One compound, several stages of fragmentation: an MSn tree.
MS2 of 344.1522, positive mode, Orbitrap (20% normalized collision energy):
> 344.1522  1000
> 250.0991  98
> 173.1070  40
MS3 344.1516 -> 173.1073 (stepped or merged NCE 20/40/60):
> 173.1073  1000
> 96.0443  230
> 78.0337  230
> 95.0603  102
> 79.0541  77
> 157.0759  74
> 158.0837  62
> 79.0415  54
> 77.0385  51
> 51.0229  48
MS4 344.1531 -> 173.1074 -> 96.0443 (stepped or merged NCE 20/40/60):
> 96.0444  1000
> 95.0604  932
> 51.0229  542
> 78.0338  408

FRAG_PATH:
C19H23ClN3O+ -(C8H10ClNO)-> C11H13N2+
Ion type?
[M+H]+
From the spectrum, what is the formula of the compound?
C19H22ClN3O
Proposed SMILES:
COc1cccc(CN2CCC3CN(c4ccccn4)CC32)c1Cl
